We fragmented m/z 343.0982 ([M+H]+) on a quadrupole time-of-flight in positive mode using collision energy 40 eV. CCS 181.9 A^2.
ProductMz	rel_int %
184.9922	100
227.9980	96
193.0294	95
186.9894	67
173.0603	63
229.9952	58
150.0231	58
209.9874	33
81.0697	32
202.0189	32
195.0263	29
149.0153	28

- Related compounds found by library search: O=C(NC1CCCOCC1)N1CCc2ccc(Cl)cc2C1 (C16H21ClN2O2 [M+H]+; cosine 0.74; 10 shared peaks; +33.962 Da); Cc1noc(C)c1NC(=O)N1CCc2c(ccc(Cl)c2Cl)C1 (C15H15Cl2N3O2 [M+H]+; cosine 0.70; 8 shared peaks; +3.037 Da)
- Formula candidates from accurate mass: C12H21ClFN2O4P (-0.7 ppm), C19H15FO5 (+1.7 ppm), C16H20Cl2N2O2 (+2.2 ppm), C13H21Cl2F5 (-9.1 ppm); 102 CHNOPSFCl formulas within 10 ppm
- Top-ranked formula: C16H20Cl2N2O2
- Major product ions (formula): 227.9980 C10H8Cl2NO+, 209.9874 C10H6Cl2N+, 202.0189 C9H10Cl2N+, 184.9922 C9H7Cl2+, 150.0231 C9H7Cl+, 149.0153 C9H6Cl+, 81.0697 C6H9+
- IHD? 7
- Give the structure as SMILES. O=C(NC1CCCOCC1)N1CCc2c(Cl)cc(Cl)cc2C1
- What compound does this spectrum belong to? 5,7-dichloro-N-(oxepan-4-yl)-1,2,3,4-tetrahydroisoquinoline-2-carboxamide
